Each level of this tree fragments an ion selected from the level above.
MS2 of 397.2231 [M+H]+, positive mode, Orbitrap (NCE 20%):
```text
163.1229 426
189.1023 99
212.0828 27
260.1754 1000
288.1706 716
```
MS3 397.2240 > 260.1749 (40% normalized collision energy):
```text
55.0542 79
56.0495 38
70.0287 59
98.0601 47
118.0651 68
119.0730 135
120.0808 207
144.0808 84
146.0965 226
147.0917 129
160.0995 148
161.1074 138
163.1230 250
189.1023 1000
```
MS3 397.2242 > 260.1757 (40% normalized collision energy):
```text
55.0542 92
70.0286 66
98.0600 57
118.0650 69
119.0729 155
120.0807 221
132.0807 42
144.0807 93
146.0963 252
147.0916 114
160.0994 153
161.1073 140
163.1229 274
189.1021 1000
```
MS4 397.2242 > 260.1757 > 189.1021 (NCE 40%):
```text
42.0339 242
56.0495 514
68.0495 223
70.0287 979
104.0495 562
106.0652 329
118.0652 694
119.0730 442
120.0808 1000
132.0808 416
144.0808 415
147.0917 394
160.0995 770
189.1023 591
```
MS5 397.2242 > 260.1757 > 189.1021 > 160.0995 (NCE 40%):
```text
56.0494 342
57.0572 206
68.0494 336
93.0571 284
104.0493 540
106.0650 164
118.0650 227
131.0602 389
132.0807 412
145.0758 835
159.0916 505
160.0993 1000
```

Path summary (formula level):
C22H29N4O3+ -(C7H7NO2)-> C15H22N3O+ -(C4H9N)-> C11H13N2O+ -(CHO)-> C10H12N2+
Formula: C22H28N4O3
Smiles: CC(C)C(NC(=O)N1CCN(c2ccccc2)CC1)C(=O)Nc1ccc(O)cc1
